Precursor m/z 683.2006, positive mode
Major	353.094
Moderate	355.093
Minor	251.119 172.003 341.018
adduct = [2M+Na]+
neutral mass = 330.1050
formula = C14H19FN2O4S
instrument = Bruker timsTOF Pro 2
collision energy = stepped 20/40/60 eV
ccs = 238.6
